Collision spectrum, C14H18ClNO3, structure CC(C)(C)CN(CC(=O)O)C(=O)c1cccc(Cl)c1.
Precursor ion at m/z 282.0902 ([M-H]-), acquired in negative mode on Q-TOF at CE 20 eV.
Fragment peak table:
TALL, >30%: 111.000 [C6H4Cl-]; 202.123 [C13H16NO-]; 238.100 [C13H17ClNO-]; 282.090 [C14H17ClNO3-] | MEDIUM, 5-30%: 167.014; 210.105 [C12H17ClN-]; 220.089 [C13H15ClN-]; 236.084 [C13H15ClNO-]
